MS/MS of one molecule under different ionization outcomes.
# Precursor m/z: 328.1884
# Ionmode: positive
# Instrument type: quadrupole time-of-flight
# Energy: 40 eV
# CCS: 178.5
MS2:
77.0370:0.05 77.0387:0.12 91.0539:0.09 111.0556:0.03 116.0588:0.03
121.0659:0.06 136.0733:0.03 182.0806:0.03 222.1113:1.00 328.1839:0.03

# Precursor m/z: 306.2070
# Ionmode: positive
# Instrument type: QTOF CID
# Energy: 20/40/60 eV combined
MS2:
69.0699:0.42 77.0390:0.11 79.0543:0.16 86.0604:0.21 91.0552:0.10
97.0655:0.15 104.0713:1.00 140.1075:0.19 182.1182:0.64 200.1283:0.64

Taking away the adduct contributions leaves 305.1992 from 328.1884 as [M+Na]+; 305.1997 from 306.2070 as [M+H]+.
{"formula": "C18H27NO3", "fragments": "from the [M+H]+ precursor, 200.1283 C10H18NO3+, 182.1182 C10H16NO2+, 104.0713 C4H10NO2+, 86.0604 C4H8NO+, 69.0699 C5H9+", "smiles": "C#CCC1(COC(=O)CC(C)NC(=O)C2CCCC2)CCC1", "name": "[1-(prop-2-yn-1-yl)cyclobutyl]methyl 3-(cyclopentylformamido)butanoate"}
